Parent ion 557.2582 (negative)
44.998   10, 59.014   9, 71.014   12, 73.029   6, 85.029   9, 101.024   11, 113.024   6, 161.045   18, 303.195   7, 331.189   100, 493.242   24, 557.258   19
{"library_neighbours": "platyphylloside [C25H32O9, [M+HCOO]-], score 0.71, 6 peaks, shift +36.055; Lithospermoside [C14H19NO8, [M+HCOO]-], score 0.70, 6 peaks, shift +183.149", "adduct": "[M+HCOO]-", "neutral_mass": "512.2621", "candidate_formulas": "C19H37FN6O9 (-1.2 ppm), C15H33F5N10O4 (-1.3 ppm), C25H41ClF4N2S (-3.0 ppm), C26H40O10 (-4.2 ppm); 114 CHNOPSFCl formulas within 5 ppm", "formula": "C26H40O10", "fragments": "493.242 C26H37O9-, 331.189 C20H27O4-, 161.045 C6H9O5-", "np_class": "Terpenoids; Diterpenoids; Labdane diterpenoids", "groups": "lactone, alcohol, glycoside", "smiles": "C=C1CCC2C(C)(CO)C(OC3OC(CO)C(O)C(O)C3O)CCC2(C)C1CC=C1C(=O)OCC1O", "name": "3-O-beta-D-Glucopyranosylandrographolide", "reported_from": "Andrographis paniculata", "instrument": "Orbitrap ID-X, MSn scans merged into one pseudo-MS2", "collision_energy": "NCE 20/30/40/60 merged"}
